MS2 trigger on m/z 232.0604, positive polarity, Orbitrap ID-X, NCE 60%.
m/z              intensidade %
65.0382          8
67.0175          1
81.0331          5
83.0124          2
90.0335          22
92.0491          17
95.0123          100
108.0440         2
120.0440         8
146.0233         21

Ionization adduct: [M+H]+. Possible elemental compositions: C12H9NO4 (-0.1 ppm), C10H11F2NOS (+0.8 ppm), C7H12F3NO2S (-4.2 ppm), C6H15Cl2N3O2 (-4.4 ppm); 7 CHNOPSFCl formulas within 5 ppm. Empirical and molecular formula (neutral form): C12H9NO4. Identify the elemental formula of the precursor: C12H10NO4+. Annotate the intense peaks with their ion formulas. 146.0233 C8H4NO2+; 120.0440 C7H6NO+; 95.0123 C5H3O2+; 92.0491 C6H6N+; 90.0335 C6H4N+. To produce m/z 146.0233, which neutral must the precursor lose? C4H6O2. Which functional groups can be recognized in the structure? carboxylic acid, amide, benzene ring, furan. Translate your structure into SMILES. O=C(Nc1ccccc1C(=O)O)c1ccco1. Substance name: 2-(furan-2-amido)benzoic acid.
